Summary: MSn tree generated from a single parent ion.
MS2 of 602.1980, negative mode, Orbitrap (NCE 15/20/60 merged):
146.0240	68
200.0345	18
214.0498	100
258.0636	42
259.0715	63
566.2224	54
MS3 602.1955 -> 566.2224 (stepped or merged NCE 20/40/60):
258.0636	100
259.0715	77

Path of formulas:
C32H30ClFN5O4- -(ClH)-> C32H29FN5O4-
{"adduct": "[M+Cl]-", "formula": "C32H30FN5O4", "smiles": "N#Cc1ccc(N2CCN(Cc3ccc(COc4cccc5c4CN(C4CCC(=O)NC4=O)C5=O)cc3)CC2)c(F)c1", "name": "Mezigdomide"}
